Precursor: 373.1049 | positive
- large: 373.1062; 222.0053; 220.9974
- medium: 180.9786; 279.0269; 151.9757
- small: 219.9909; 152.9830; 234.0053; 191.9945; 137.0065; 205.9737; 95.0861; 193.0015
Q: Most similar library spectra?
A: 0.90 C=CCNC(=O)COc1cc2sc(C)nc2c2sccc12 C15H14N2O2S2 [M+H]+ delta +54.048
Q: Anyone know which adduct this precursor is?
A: [M+H]+
Q: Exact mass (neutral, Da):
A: 372.0966
Q: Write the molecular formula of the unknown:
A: C19H20N2O2S2
Q: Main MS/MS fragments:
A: 279.0269 C12H11N2O2S2+, 222.0053 C10H8NOS2+, 220.9974 C10H7NOS2+
Q: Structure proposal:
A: Cc1nc2c(cc(OCC(=O)NC(C3CC3)C3CC3)c3ccsc32)s1
Q: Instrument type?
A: Bruker timsTOF Pro 2
Q: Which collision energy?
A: stepped 20/40/60 eV
Q: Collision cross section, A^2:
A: 192.6
